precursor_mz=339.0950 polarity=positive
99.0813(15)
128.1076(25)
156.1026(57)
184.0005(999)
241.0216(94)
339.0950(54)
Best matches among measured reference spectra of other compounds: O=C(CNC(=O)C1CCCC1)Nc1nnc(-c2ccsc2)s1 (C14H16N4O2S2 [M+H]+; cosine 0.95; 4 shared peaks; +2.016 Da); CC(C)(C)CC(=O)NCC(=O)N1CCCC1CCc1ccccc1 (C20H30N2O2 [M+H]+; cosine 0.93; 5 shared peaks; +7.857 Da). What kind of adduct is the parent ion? [M+H]+. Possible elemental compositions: C14H18N4O2S2 (+1.8 ppm), C10H16ClFN6O4 (-8.4 ppm), C11H20Cl2N6S (+8.9 ppm); 101 CHNOPSFCl formulas within 10 ppm. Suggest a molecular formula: C14H18N4O2S2. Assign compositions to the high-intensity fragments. 241.0216 C8H9N4OS2+; 184.0005 C6H6N3S2+; 156.1026 C8H14NO2+. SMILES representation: n1nc(NC(=O)CNC(=O)CC(C)(C)C)sc1-c1ccsc1. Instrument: Bruker timsTOF Pro 2. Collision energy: 20 eV. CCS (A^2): 183.4.
